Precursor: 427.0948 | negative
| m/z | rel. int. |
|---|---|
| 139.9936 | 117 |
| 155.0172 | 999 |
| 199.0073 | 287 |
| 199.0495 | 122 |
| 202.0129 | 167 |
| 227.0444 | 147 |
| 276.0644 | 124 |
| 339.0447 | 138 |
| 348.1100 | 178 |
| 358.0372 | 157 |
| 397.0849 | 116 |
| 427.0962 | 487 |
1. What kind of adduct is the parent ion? [M-H]-
2. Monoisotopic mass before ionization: 428.1018
3. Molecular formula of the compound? C19H19F3N2O4S
4. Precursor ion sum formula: C19H18F3N2O4S-
5. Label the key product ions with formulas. 276.0644 C15H9F3NO-, 227.0444 C10H6F3N2O-, 155.0172 C7H7O2S-
6. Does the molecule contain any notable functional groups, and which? amide; sulfone; aniline nitrogen; benzene ring; morpholine; trifluoromethyl
7. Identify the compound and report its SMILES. CS(=O)(=O)c1ccc(C(=O)Nc2cc(C(F)(F)F)ccc2N2CCOCC2)cc1
8. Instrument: Bruker timsTOF Pro 2
9. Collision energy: 40 eV
10. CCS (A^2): 199.6
